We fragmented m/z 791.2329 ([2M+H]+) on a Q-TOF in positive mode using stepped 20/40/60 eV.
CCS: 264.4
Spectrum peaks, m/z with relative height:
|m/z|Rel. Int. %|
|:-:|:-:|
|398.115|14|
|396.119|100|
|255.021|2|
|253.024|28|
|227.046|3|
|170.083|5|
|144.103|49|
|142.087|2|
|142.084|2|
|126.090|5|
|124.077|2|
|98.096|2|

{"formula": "C18H19F2N3O3S", "smiles": "N1(C(=O)Nc2ncc(Cc3ccc(F)c(F)c3)s2)CCC(C(=O)O)C(C)C1"}
